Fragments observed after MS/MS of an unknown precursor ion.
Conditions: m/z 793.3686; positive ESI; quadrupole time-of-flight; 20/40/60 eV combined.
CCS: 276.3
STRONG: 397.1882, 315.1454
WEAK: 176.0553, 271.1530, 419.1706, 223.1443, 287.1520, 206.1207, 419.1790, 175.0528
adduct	[2M+H]+
fragments	315.1454 C16H19N4O3+
formula	C21H24N4O4
rdbe	12
smiles	Cc1ccc(C(=O)N2CCC(C)(CNC(=O)c3cc(-c4ccc(C)o4)n[nH]3)C2)o1
